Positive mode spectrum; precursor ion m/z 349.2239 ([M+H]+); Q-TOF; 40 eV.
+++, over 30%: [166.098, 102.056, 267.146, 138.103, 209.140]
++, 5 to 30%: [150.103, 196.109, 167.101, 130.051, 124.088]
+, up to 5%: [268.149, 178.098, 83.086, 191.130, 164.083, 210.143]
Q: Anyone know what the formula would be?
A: C18H28N4O3
Q: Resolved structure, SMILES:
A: CN(C)c1nccc(C2CN(C(=O)COC3CCCCC3)CCO2)n1
